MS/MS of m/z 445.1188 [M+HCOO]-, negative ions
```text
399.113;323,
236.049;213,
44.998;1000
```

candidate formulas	C13H19F3N4O7 (0.0 ppm), C19H20N4O4S (+0.2 ppm), C12H20N10O2S2 (-1.5 ppm); 90 CHNOPSFCl formulas within 5 ppm
formula	C19H20N4O4S
smiles	COc1cccc(CNC(=O)Cn2ncc3c(c2=O)N(C2CC2)C(=O)CS3)c1
instrument	Orbitrap ID-X
collision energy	NCE 20
